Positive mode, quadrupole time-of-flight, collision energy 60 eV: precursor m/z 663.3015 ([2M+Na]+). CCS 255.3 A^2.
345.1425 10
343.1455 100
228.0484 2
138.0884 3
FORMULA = C17H24N2O2S
FRAGMENTS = 138.0884 C6H13NNaO+
SMILES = C(=O)(NCC1SCCc2ccccc21)N1CCC(CO)CC1
NAME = N-[(3,4-dihydro-1H-2-benzothiopyran-1-yl)methyl]-4-(hydroxymethyl)piperidine-1-carboxamide
